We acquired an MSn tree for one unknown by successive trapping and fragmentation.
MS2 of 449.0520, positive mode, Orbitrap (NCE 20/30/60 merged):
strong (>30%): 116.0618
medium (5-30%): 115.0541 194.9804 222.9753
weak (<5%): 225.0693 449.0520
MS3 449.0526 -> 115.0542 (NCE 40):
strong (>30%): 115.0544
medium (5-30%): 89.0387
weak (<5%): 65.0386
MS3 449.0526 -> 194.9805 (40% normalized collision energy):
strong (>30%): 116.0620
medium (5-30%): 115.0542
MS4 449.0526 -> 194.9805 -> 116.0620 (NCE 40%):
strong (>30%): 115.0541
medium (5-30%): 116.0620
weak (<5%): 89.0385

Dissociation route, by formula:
C20H22BrN2O3S+ -(C11H15BrN2O3S)-> C9H7+
C20H22BrN2O3S+ -(C11H14N2O3S)-> C9H8Br+ -(Br)-> C9H8+
adduct: [M+H]+
formula: C20H21BrN2O3S
smiles: CS(=O)(=O)N1CCN(C(=O)C2(c3cccc(Br)c3)CC2)Cc2ccccc21
